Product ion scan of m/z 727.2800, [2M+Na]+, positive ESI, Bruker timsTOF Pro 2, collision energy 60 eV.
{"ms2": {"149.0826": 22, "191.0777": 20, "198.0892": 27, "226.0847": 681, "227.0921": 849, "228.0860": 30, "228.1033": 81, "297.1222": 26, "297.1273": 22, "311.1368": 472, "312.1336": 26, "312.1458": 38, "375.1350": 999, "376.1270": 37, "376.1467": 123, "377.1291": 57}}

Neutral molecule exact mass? 352.1457. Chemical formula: C17H24N2O4S. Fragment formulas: 375.1350 C17H24N2NaO4S+; 311.1368 C16H20N2NaO3+; 226.0847 C12H13NNaO2+. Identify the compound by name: N-(1-methanesulfinylpropan-2-yl)-1-[(4-methoxyphenyl)methyl]-5-oxopyrrolidine-3-carboxamide. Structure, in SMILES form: c1cc(OC)ccc1CN1CC(C(=O)NC(C)CS(C)=O)CC1=O.
